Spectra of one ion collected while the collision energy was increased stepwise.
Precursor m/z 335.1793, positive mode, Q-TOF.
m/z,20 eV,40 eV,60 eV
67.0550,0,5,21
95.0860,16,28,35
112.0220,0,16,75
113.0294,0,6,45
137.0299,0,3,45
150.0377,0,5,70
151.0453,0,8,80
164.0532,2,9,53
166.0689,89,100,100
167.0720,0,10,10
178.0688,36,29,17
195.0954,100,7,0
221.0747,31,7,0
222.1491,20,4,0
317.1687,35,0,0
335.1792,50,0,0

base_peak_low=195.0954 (C10H15N2S+); base_peak_high=166.0689 (C9H12NS+)
{"adduct": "[M+H]+", "fragments": "317.1687 C18H25N2OS+, 222.1491 C13H20NO2+, 221.0747 C11H13N2OS+, 195.0954 C10H15N2S+, 178.0688 C10H12NS+, 166.0689 C9H12NS+, 164.0532 C9H10NS+, 151.0453 C8H9NS+", "formula": "C18H26N2O2S", "smiles": "Cc1csc(CC2(O)CCN(C(=O)C(C3CC3)C3CC3)CC2)n1"}
